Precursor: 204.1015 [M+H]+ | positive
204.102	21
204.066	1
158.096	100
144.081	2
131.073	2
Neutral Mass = 203.0946
Candidate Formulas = C12H13NO2 (-2.0 ppm), C7H14ClN5 (+2.2 ppm), C7H13F4NO (+4.4 ppm)
Formula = C12H13NO2
Fragments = 158.096 C11H12N+
Rdbe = 7
Smiles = CC(C(=O)O)c1cn(C)c2ccccc12
Instrument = Orbitrap ID-X
Collision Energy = NCE 20%
